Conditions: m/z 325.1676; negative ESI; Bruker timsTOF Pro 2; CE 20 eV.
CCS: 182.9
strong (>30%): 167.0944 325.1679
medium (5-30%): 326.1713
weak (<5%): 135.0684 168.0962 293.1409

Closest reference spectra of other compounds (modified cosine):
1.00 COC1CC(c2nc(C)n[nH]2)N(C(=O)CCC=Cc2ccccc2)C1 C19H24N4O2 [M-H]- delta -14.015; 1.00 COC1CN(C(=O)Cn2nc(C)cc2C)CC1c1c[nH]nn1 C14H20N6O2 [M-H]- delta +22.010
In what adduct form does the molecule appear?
[M-H]-
Assigned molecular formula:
C18H22N4O2
Which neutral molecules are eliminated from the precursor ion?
CH4O (methanol) to 293.1409
Structure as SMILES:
COC1CC(c2ncn[nH]2)N(C(=O)CCC=Cc2ccccc2)C1
Identify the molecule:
1-[(2S,4R)-4-methoxy-2-(1H-1,2,4-triazol-5-yl)pyrrolidin-1-yl]-5-phenylpent-4-en-1-one
